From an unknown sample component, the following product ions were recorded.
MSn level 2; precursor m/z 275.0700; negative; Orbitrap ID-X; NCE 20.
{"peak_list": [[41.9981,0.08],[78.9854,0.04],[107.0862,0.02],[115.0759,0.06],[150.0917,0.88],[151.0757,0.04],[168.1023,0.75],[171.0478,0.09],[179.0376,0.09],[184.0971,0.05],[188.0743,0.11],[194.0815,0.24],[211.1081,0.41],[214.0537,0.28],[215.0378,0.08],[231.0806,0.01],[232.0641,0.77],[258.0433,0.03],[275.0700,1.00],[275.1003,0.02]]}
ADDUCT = [M-H]-
PRECURSOR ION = C10H15N2O5S-
FORMULA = C10H16N2O5S
RDBE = 4
GROUPS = carboxylic acid; sulfone; urea
SMILES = O=C(O)CCCCC1C2NC(=O)NC2CS1(=O)=O
NAME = Biotin sulfone
